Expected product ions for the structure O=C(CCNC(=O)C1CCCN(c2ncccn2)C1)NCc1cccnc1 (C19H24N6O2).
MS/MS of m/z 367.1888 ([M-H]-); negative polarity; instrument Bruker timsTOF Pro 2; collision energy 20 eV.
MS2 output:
s (above 30% of base peak)	161.072 [C9H9N2O-] 367.190 [C19H23N6O2-]
m (5-30%)	98.062 [C5H8NO-] 205.111 [C10H13N4O-] 260.140 [C14H18N3O2-]
w (below 5%)	272.138
Ion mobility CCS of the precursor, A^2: 194.0
